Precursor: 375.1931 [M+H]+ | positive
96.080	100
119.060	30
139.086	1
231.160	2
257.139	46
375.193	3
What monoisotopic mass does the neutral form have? 374.1855
Top-ranked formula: C21H22N6O
What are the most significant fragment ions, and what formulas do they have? 257.139 C14H17N4O+, 119.060 C7H7N2+, 96.080 C6H10N+
What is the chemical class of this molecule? Benzene and substituted derivatives / N-phenylureas
Suggested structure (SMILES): CN1CCC(NC(=O)Nc2ccc(C#N)cc2)CC1c1nc2ccccc2[nH]1
Substance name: Glasdegib
Which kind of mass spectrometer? Orbitrap ID-X
Which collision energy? NCE 20
